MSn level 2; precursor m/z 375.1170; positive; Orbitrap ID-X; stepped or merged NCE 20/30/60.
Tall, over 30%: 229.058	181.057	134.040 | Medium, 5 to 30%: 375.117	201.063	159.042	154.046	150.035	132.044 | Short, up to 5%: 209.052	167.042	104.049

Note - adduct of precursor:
[M+H]+
Computed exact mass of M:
374.1103
Which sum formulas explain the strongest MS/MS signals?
229.058 C10H8F3N2O+, 209.052 C10H7F2N2O+, 201.063 C9H8F3N2+, 181.057 C9H7F2N2+, 154.046 C8H6F2N+, 134.040 C8H5FN+, 132.044 C8H6NO+, 104.049 C7H6N+
Propose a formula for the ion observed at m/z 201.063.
C9H8F3N2+
Proposed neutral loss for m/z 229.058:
C7H6N4
Formula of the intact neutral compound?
C17H13F3N6O
Any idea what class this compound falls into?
Tetrazoles
Structural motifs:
amide; benzene ring; trifluoromethyl
Predicted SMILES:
c1cccc(C=NNC(=O)Cn2nnc(-c3ccccc3)n2)c1C(F)(F)F
So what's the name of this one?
2-(5-phenyl-2H-tetraazol-2-yl)-N'-[2-(trifluoromethyl)benzylidene]acetohydrazide
